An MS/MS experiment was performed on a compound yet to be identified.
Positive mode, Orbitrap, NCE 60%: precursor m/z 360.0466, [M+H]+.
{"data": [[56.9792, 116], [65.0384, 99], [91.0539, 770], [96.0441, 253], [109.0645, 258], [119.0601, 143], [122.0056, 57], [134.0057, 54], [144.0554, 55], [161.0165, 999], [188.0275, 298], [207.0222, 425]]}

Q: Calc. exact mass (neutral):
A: 359.0398
Q: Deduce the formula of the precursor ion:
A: C16H14N3O3S2+
Q: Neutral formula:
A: C16H13N3O3S2
Q: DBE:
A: 12
Q: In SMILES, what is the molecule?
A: Cc1ccc(S(=O)(=O)NC(=O)c2csc(-c3ccccn3)n2)cc1
